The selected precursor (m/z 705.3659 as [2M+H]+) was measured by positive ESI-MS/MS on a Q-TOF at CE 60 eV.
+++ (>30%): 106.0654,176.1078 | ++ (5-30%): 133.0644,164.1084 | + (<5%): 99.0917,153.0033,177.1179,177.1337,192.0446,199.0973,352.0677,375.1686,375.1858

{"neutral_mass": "352.1787", "formula": "C21H24N2O3", "precursor_ion": "C42H49N4O6+", "fragments": "176.1078 C11H14NO+, 164.1084 C10H14NO+, 133.0644 C9H9O+, 106.0654 C7H8N+", "groups": "amide; benzene ring", "smiles": "C(NC(=O)C1OCCc2ccccc21)c1ccc(NC(=O)C(C)C)cc1"}
